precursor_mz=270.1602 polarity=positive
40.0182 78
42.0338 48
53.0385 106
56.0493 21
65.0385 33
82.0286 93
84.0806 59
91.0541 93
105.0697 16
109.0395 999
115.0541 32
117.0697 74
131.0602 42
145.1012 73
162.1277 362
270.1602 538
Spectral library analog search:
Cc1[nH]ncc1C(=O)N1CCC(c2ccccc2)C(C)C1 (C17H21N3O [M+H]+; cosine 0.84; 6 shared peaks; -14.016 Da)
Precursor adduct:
[M+H]+
Assigned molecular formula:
C16H19N3O
Propose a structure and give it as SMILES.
Cc1[nH]ncc1C(=O)N1CCC(c2ccccc2)CC1
Instrument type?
Orbitrap ID-X, MSn scans merged into one pseudo-MS2
Which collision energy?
merged NCE 20/30/40/45/60
